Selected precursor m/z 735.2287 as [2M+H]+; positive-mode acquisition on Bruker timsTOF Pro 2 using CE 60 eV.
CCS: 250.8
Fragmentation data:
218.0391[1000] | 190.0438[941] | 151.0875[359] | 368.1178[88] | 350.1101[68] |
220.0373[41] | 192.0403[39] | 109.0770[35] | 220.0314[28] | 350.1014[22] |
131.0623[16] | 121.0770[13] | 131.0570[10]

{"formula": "C18H17N5O2S", "smiles": "CC(=O)Nc1ccc(NC(=O)CSc2nnc(-c3ccccc3)[nH]2)cc1"}
